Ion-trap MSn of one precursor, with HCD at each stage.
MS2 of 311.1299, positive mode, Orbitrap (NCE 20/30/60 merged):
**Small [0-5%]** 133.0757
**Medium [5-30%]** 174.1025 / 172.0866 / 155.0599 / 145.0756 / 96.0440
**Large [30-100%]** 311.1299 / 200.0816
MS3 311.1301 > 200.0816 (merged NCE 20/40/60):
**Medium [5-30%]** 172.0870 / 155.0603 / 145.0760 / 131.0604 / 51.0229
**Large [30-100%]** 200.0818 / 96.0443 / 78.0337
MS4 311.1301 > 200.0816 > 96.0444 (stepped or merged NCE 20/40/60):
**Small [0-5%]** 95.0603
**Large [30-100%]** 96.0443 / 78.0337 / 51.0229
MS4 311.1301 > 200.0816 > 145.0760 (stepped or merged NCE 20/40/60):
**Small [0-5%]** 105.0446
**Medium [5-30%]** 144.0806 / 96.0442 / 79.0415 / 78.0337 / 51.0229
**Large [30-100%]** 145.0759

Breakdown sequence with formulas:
C17H16FN4O+ -(C6H6FN)-> C11H10N3O+ -(C2HNO)-> C9H9N2+
{"adduct": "[M+H]+", "formula": "C17H15FN4O", "smiles": "CCc1c(C(=O)Nc2cccc(F)c2)cnn1-c1ccccn1"}
